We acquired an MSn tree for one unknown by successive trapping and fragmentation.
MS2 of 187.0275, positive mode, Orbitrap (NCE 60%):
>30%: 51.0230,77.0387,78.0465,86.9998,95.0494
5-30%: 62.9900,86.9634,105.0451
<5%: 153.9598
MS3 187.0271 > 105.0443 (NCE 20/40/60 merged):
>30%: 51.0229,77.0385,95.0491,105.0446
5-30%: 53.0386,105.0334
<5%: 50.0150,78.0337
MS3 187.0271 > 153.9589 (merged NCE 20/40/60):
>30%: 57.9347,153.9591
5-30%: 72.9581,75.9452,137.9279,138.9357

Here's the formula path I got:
C7H8ClN2O2+ -(CH3ClO2)-> C6H5N2+
Question: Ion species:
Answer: [M+H]+
Question: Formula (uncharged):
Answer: C7H7ClN2O2
Question: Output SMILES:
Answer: O=C(O)c1n[nH]c(C2CC2)c1Cl
